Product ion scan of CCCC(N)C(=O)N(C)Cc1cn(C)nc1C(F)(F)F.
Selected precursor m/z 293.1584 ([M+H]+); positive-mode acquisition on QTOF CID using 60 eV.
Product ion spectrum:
68.995; 7
72.081; 3
93.045; 3
110.022; 11
113.051; 4
116.031; 3
134.021; 10
163.048; 100
Collision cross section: 163.9
